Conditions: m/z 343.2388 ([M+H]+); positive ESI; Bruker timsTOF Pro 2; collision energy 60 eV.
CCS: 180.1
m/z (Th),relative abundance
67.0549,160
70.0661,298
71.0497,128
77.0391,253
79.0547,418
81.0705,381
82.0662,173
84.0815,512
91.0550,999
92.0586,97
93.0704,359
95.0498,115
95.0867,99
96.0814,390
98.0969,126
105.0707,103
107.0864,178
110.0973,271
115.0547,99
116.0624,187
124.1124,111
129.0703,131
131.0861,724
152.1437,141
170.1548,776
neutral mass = 342.2307
precursor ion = C21H31N2O2+
fragments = 170.1548 C10H20NO+, 131.0861 C10H11+, 91.0550 C7H7+, 84.0815 C5H10N+, 79.0547 C6H7+
diagnostic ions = 91.0550 = benzyl/tropylium; 84.0815 = tetrahydropyridinium (piperidine type); 77.0391 = phenyl
formula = C21H30N2O2
rdbe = 8
groups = urea, benzene ring, piperidine
smiles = O=C(NCC1CCc2ccccc21)N1CCCC(C2CCCCO2)C1
